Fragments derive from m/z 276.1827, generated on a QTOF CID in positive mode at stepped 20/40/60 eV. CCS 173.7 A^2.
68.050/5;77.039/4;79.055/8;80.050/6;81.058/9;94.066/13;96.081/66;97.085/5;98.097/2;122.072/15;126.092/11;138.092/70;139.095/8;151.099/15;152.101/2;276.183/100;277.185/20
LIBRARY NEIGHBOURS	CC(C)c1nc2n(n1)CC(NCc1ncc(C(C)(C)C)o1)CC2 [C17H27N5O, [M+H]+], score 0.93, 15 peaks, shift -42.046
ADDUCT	[M+H]+
NEUTRAL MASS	275.1746
CANDIDATE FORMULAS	C11H22FN5O2 (-1.2 ppm), C14H21N5O (+3.0 ppm), C13H26ClN3O (-3.7 ppm), C11H25N5OS (-9.3 ppm); 8 CHNOPSFCl formulas within 10 ppm
FORMULA	C14H21N5O
FRAGMENTS	151.099 C7H11N4+, 138.092 C8H12NO+, 122.072 C6H8N3+, 96.081 C6H10N+, 94.066 C6H8N+
SMILES	CC(C)(C)c1cnc(CNC2CCc3ncnn3C2)o1
